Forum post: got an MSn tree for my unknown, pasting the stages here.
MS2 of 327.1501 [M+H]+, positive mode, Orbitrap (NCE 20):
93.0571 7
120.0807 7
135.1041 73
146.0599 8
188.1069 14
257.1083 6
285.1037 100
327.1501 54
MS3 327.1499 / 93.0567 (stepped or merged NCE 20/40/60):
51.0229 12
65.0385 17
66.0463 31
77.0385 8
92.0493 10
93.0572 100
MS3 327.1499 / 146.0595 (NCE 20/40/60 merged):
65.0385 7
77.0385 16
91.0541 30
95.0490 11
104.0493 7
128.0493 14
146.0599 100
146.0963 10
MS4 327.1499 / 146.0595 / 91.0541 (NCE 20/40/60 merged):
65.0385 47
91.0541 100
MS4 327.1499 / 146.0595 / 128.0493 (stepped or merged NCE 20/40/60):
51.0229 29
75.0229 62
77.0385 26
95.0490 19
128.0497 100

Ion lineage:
C19H20FN2O2+, minus C13H13FNO2 gives C6H7N+
C19H20FN2O2+, minus C10H12FNO gives C9H8NO+, minus C2HNO gives C7H7+
C19H20FN2O2+, minus C10H12FNO gives C9H8NO+, minus H2O gives C9H6N+
{"formula": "C19H19FN2O2", "smiles": "CC(C)c1ccc(NC2CC(=O)N(c3ccc(F)cc3)C2=O)cc1"}
